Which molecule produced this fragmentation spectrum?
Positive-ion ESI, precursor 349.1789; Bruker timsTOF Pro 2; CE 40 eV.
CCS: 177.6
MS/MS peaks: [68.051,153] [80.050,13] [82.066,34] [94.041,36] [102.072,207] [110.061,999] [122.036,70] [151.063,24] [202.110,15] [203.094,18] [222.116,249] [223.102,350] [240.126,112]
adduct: [M+H]+
formula: C16H21FN6O2
smiles: C(=O)(NCC1CC(F)CN1Cc1c(C)noc1C)c1nccnc1N
